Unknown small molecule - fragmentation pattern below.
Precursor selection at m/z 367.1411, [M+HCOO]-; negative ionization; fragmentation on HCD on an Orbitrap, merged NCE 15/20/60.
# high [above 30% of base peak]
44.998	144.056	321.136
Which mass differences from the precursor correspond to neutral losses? CH2O2 (formic acid from the adduct) to 321.136. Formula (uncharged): C18H18N4O2. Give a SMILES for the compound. COc1ccc(C(=O)NCCn2ccnc2-c2cccnc2)cc1.
